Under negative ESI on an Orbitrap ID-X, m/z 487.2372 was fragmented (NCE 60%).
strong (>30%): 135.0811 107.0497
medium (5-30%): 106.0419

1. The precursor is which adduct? [M+Cl]-
2. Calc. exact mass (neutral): 452.2675
3. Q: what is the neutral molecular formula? C27H36N2O4
4. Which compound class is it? Piperidines / Phenylpiperidines
5. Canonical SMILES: CCOc1cc(CC(=O)NC(CC(C)C)c2ccccc2N2CCCCC2)ccc1C(=O)O
6. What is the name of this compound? Repaglinide
